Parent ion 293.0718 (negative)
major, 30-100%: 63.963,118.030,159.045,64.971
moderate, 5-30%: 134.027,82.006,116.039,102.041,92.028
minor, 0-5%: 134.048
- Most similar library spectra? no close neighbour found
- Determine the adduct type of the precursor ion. [M-H]-
- How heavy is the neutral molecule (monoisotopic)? 294.0787
- Provide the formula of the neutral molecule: C12H14N4O3S
- Fragmentation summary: 134.027 C4H8NO2S-, 116.039 C7H4N2-, 82.006 C2N3O-, 64.971 HO2S-, 63.963 O2S-
- Structure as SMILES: Nc1nnc(-c2cccc(S(=O)(=O)N3CCCC3)c2)o1
- MS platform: Bruker timsTOF Pro 2
- Which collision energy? 60 eV
- CCS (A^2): 165.7
